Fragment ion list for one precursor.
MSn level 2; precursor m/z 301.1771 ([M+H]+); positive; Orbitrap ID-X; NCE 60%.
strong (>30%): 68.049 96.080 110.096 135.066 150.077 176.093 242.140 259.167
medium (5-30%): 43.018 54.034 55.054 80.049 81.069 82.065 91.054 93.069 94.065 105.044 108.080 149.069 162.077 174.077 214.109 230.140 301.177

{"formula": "C15H20N6O", "smiles": "CC(=O)N1CC2CC(C)N(c3ccc4nnc(C)n4n3)C2C1"}
